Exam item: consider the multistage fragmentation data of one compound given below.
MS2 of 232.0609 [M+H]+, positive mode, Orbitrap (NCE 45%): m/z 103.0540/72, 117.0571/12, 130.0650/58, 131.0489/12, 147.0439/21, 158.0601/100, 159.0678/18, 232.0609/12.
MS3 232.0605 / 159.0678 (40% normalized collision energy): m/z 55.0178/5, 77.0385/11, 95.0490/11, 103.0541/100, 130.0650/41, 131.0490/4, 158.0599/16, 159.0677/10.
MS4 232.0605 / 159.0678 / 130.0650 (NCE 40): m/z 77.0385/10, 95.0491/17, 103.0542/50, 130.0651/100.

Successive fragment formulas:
C12H10NO4+, minus C2HO3 gives C10H9NO+, minus CHO gives C9H8N+
Molecular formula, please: C12H9NO4. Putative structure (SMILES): O=C(O)c1cc(-c2ccc3c(c2)CCO3)on1.
